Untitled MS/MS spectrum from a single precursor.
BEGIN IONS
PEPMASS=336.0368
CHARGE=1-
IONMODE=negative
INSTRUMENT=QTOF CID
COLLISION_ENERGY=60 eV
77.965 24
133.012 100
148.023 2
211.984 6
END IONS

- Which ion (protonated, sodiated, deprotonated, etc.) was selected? [M-H]-
- Determine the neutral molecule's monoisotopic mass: 337.0442
- Product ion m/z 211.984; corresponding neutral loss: C7H8O2
- Give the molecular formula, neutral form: C15H15NO4S2
- Equivalents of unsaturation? 9
- Does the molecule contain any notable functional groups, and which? carboxylic acid, sulfonamide, benzene ring, pyrrolidine, thiophene
- Tentative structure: CC1C2CN(S(=O)(=O)c3csc4ccccc34)C1(C(=O)O)C2
